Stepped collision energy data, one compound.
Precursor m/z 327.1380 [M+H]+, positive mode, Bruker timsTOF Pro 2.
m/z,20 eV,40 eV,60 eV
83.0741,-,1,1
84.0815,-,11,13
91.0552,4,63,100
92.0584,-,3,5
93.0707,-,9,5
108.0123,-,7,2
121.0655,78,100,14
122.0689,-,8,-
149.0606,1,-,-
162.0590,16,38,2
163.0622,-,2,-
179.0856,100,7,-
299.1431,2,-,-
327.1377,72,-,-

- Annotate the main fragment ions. 162.0590 C6H12NO2S+, 121.0655 C8H9O+, 91.0552 C7H7+, 84.0815 C5H10N+
- Molecular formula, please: C15H22N2O4S
- Structure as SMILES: COc1ccccc1CC(=O)NC1CCN(S(C)(=O)=O)CC1
